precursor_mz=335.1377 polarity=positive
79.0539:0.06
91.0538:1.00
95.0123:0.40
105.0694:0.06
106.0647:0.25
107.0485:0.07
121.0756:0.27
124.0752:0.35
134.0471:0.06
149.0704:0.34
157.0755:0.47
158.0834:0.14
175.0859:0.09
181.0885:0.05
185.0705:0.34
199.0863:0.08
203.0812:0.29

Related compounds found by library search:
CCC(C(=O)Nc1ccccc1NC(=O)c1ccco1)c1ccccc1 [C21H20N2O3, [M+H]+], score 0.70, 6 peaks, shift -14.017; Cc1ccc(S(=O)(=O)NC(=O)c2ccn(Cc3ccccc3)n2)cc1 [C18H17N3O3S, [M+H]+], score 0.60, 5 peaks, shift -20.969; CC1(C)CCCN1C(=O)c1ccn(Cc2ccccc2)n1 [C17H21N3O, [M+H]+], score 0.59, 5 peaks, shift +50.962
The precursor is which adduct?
[M+H]+
Neutral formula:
C20H18N2O3
Any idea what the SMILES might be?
Cc1ccc(NC(=O)c2ccco2)cc1NC(=O)Cc1ccccc1
Instrument:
Orbitrap ID-X
Which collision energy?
60% (normalized)
